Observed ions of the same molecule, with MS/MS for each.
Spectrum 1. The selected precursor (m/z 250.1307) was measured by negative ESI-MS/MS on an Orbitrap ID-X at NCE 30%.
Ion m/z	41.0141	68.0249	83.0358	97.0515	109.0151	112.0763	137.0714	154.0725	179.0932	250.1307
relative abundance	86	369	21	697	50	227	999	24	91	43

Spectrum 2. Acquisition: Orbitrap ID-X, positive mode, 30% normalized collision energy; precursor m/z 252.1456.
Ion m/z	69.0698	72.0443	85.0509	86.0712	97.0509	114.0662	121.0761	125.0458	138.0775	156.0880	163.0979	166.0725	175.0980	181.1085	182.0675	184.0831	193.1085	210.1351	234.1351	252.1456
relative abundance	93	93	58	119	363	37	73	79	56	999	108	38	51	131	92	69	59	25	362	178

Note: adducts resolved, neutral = 251.1380 from 250.1307 as [M-H]-, 251.1383 from 252.1456 as [M+H]+.
What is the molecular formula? C11H17N5O2. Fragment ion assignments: from the [M+H]+ precursor, 234.1351 C11H16N5O+; 181.1085 C8H13N4O+; 163.0979 C8H11N4+; 156.0880 C5H10N5O+; 97.0509 C3H5N4+. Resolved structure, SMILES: CNC(=O)Cn1cnc(NC(=O)CCC2CC2)n1.
